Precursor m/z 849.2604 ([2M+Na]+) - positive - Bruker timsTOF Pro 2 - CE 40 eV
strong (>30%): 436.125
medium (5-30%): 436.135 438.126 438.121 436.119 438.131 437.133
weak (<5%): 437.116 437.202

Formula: C19H20ClN7O2
Rdbe: 13
